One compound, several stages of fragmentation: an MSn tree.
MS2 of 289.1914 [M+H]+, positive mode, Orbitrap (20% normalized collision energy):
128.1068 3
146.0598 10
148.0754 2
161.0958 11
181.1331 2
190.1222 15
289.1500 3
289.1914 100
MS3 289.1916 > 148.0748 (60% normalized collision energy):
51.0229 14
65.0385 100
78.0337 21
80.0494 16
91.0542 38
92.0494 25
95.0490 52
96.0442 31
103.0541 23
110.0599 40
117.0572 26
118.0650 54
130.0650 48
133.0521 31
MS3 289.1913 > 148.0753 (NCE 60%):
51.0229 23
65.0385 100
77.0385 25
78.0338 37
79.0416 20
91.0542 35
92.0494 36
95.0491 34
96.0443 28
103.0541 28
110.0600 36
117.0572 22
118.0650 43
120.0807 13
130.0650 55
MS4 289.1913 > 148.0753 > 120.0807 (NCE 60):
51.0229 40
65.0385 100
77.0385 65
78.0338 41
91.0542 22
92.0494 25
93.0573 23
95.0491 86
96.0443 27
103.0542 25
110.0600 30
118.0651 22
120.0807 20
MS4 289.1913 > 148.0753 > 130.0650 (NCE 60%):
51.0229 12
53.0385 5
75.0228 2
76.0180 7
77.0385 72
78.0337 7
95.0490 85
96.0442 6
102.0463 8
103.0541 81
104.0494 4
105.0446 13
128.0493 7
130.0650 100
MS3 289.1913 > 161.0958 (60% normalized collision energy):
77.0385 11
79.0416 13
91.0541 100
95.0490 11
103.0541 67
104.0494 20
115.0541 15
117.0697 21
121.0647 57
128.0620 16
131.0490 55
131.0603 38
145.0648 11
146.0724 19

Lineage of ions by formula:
C17H25N2O2+ -(C8H15NO)-> C9H10NO+ -(CO)-> C8H10N+
C17H25N2O2+ -(C8H15NO)-> C9H10NO+ -(H2O)-> C9H8N+
- So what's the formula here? C17H24N2O2
- SMILES: CCCC1(CO)CCN(C(=O)c2cccnc2C2CC2)C1
- Compound: [1-(2-cyclopropylpyridine-3-carbonyl)-3-propylpyrrolidin-3-yl]methanol
